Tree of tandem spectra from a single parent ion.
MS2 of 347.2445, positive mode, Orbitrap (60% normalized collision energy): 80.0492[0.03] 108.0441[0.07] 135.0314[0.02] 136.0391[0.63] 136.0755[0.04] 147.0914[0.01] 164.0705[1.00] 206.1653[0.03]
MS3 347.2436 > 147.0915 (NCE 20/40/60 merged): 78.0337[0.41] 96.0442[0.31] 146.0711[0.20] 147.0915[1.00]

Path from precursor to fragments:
C19H31N4O2+ -(C10H20N2O2)-> C9H11N2+
ADDUCT	[M+H]+
FORMULA	C19H30N4O2
SMILES	CCOc1cc(C(=O)N2CCC(N3CCN(C)CC3)CC2)ccc1N
